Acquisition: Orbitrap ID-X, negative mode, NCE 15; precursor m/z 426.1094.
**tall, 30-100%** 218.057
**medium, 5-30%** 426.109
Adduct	[M-H]-
Formula	C24H17N3O5
Precursor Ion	C24H16N3O5-
Smiles	O=C(COC(=O)Cc1coc2ccc3ccccc3c12)Nc1nnc(-c2ccccc2)o1
Name	LtaS-IN-1
